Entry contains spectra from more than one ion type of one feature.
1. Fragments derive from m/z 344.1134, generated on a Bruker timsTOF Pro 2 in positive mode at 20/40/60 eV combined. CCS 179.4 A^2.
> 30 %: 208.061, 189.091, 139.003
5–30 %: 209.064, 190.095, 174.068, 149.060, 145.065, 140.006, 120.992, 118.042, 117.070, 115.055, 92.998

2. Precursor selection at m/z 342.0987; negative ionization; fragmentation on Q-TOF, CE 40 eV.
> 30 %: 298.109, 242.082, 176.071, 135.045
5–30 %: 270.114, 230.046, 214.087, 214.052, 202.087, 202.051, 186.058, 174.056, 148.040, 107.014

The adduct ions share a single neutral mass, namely 343.1061 from 344.1134 as [M+H]+; 343.1060 from 342.0987 as [M-H]-.
Write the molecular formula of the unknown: C18H17NO6. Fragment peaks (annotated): from the [M+H]+ precursor, 208.061 C10H10NO4+, 189.091 C12H13O2+, 174.068 C11H10O2+, 139.003 C6H3O4+, 92.998 C5HO2+. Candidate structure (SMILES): O=C(O)c1coc(C(=O)N2CCCC2c2ccc3c(c2)OCCO3)c1.
